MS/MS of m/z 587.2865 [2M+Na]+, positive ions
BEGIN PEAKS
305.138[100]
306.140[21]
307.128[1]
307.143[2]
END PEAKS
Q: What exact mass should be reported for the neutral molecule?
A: 282.1481
Q: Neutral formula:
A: C16H18N4O
Q: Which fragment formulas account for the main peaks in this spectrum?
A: 305.138 C16H18N4NaO+
Q: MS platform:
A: Bruker timsTOF Pro 2
Q: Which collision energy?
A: 20 eV
Q: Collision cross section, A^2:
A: 233.0
